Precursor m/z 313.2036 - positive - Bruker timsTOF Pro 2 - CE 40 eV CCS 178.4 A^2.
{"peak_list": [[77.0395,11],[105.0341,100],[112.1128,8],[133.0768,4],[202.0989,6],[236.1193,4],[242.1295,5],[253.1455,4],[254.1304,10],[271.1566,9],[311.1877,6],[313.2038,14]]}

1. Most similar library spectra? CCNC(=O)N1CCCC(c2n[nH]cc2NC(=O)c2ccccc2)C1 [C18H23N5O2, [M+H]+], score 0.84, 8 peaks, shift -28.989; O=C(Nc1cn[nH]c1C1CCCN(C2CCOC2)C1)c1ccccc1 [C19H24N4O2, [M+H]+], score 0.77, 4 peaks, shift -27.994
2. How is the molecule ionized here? [M+H]+
3. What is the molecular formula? C18H24N4O
4. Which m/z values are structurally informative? 105.0341 = benzoyl; 77.0395 = phenyl
5. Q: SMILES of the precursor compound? c1(NC(=O)c2ccccc2)c[nH]nc1C1CCCN(C(C)C)C1
6. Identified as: N-{3-[1-(propan-2-yl)piperidin-3-yl]-1H-pyrazol-4-yl}benzamide
